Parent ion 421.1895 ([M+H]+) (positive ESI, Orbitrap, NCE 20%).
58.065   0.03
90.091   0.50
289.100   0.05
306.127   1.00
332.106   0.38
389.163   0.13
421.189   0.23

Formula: C20H28N4O4S
Precursor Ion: C20H29N4O4S+
Name: 1-(3-METHOXYPROPYL)-3-[1-(4-METHYL-1,1-DIOXIDO-5-PHENYL-3-ISOTHIAZOLYL)-4-PIPERIDINYL]UREA
Smiles: COCCCNC(=O)NC1CCN(C2=NS(=O)(=O)C(c3ccccc3)=C2C)CC1
